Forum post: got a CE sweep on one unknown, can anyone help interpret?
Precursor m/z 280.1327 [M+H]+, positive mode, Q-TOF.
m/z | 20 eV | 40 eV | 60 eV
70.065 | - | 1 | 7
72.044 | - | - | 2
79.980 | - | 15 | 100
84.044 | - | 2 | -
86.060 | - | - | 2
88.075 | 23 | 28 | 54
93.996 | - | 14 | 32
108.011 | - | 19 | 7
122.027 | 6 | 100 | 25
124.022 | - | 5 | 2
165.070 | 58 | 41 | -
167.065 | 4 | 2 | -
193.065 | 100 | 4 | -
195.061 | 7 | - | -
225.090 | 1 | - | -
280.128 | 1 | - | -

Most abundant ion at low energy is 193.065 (C6H13N2O3S+); at high energy it is 79.980 (H2NO2S+).
Formula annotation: C10H21N3O4S
Translate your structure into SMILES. CCNC(=O)CN(CC)S(=O)(=O)N1CCOCC1
